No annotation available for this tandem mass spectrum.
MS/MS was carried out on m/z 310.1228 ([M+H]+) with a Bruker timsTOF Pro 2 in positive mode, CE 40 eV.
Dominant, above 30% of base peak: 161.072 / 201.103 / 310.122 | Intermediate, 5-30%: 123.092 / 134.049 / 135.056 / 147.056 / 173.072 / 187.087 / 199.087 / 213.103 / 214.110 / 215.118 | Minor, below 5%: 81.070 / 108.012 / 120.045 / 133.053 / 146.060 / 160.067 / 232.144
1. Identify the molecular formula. C14H19N3O3S
2. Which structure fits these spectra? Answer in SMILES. CS(=O)(=O)NCC1CCCN(c2nc3ccccc3o2)C1
